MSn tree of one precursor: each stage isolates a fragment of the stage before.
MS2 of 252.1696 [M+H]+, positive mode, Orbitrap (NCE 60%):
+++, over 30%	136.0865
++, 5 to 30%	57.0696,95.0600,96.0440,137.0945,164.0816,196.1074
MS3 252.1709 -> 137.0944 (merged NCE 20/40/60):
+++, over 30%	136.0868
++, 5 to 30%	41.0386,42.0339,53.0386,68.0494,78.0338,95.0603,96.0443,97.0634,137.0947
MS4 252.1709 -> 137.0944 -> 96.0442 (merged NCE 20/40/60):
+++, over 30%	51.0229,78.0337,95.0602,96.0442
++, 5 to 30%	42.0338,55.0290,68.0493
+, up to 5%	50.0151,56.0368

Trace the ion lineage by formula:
C13H22N3O2+ -(C6H11O2)-> C7H11N3+
Question: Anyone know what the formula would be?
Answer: C13H21N3O2
Question: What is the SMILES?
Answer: n1nc(CC(C)(C)C)n2c1CCC(C(=O)OC)C2
Question: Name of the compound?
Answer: methyl 3-(2,2-dimethylpropyl)-5H,6H,7H,8H-[1,2,4]triazolo[4,3-a]pyridine-6-carboxylate
